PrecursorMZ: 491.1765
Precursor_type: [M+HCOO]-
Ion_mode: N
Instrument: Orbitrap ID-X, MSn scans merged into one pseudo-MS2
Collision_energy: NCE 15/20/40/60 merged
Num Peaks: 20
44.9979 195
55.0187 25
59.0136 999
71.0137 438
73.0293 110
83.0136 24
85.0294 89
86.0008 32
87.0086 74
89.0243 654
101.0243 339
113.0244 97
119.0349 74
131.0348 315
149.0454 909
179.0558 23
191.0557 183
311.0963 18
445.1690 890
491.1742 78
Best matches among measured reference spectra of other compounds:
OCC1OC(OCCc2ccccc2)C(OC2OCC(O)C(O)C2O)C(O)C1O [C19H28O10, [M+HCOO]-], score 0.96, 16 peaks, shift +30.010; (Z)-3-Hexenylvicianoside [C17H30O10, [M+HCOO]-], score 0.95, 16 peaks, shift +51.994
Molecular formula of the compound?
C20H30O11
Mass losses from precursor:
CH2O2 (formic acid from the adduct) to 445.1690
Sum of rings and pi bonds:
6
Chemical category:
Organooxygen compounds / Carbohydrates and carbohydrate conjugates
Which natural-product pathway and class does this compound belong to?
Shikimates and Phenylpropanoids > Phenylethanoids (C6-C2)
Key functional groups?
alcohol, methoxy, glycoside, benzene ring
Identify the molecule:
2-(4-methoxyphenyl)ethyl 6-O-a-L-arabinopyranosyl-b-D-glucopyranoside
Annotated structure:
c1(OC)ccc(CCOC2OC(COC3OCC(O)C(O)C3O)C(O)C(O)C2O)cc1
